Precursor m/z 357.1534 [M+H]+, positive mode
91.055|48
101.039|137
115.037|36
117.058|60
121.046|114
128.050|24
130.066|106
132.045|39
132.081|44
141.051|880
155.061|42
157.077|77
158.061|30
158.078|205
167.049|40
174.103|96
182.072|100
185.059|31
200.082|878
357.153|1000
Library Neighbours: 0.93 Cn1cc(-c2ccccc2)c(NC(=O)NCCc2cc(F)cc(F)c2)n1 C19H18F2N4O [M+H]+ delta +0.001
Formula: C19H18F2N4O
Fragments: 200.082 C11H10N3O+, 185.059 C10H7N3O+, 158.078 C8H10F2N+, 141.051 C8H7F2+, 115.037 C6H5F2+, 101.039 C8H5+
Smiles: Cn1cc(-c2ccccc2)c(NC(=O)NCCc2ccc(F)c(F)c2)n1
Instrument: Bruker timsTOF Pro 2
Collision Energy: stepped 20/40/60 eV
